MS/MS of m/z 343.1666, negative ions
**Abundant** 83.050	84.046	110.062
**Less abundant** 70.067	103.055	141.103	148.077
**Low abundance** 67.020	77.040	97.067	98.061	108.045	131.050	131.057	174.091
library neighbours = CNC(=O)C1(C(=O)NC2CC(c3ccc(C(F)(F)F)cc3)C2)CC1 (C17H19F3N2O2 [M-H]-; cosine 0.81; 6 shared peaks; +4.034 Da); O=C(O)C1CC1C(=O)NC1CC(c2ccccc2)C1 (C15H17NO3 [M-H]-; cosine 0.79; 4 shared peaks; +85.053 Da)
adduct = [M-H]-
neutral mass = 344.1736
formula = C19H24N2O4
groups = carboxylic acid; amide; benzene ring
smiles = O=C(CCc1ccccc1)N1CCCN(C(=O)C2(C(=O)O)CC2)CC1
instrument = Bruker timsTOF Pro 2
collision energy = 60 eV
ccs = 187.0
